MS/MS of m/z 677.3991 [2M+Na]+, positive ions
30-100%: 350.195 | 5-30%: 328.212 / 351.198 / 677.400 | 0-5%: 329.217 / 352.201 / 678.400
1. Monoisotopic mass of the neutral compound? 327.2046
2. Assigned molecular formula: C17H29NO5
3. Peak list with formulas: 350.195 C17H29NNaO5+
4. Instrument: Bruker timsTOF Pro 2
5. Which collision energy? 20 eV
6. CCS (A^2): 259.0
